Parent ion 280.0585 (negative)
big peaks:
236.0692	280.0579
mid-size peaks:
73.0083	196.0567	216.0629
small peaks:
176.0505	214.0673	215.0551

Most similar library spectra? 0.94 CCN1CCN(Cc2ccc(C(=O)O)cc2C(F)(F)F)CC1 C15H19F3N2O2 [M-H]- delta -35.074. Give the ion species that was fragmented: [M-H]-. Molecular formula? C14H10F3NO2. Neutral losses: CO2 (carbon dioxide) to 236.0692. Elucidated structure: O=C(O)c1ccc(Nc2ccc(C(F)(F)F)cc2)cc1. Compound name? 4-((4-(Trifluoromethyl)phenyl)amino)benzoic acid. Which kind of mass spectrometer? Orbitrap ID-X, MSn scans merged into one pseudo-MS2. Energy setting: NCE 20/40/45/60 merged.
